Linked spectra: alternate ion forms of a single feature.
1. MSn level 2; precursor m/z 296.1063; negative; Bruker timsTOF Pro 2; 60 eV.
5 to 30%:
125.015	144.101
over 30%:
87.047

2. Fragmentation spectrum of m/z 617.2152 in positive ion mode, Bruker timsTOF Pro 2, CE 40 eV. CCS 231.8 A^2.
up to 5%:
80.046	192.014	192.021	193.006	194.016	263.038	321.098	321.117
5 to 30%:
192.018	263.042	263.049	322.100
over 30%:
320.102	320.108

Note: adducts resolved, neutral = 297.1136 from 296.1063 as [M-H]-, 297.1130 from 617.2152 as [2M+Na]+.
{"formula": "C15H20ClNO3", "fragments": "from the [M-H]- precursor, 125.015 C7H6Cl-, 87.047 C4H7O2-", "smiles": "CC(C)(NC(=O)Cc1cccc(Cl)c1)C(C)(C)C(=O)O"}
